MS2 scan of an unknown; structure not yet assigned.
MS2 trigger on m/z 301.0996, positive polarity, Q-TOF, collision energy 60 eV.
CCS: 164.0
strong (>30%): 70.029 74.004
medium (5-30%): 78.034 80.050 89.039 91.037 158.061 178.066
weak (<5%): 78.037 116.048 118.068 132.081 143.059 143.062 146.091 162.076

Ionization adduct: [M+H]+. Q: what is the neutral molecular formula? C13H14F2N2O4. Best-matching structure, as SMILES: CC1(C(F)F)CN(C(=O)c2ccc(C(=O)O)nc2)CCO1.
